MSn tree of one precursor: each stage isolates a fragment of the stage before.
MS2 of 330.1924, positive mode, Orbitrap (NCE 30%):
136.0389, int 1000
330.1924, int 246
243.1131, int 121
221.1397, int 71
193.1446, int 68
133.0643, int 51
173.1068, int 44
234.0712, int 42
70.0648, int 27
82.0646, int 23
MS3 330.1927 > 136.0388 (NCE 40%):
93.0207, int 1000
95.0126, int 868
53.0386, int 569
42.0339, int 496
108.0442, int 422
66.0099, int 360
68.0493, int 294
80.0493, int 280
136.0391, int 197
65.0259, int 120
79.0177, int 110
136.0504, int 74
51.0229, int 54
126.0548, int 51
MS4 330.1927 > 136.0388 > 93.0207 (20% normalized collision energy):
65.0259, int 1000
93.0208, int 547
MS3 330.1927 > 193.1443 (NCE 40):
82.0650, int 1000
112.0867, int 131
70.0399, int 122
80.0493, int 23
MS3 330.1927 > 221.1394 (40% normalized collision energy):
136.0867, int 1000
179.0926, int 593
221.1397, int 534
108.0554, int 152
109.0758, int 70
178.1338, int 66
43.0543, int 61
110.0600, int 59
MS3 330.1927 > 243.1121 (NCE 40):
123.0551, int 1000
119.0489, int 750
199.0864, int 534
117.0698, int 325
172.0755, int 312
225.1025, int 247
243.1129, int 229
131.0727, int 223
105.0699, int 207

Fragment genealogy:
C17H24N5O2+ -(C10H18N4)-> C7H6NO2+ -(C2H3O)-> C5H3NO+
C17H24N5O2+ -(C7H7NO2)-> C10H17N4+
C17H24N5O2+ -(C6H7NO)-> C11H17N4O+
Adduct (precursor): [M+H]+
Which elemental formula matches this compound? C17H23N5O2
Common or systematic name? 2-METHOXY-5-[4-(4-PROPYL-4H-1,2,4-TRIAZOL-3-YL)PIPERIDINE-1-CARBONYL]PYRIDINE
Structure, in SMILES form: c1cc(C(=O)N2CCC(c3nncn3CCC)CC2)cnc1OC
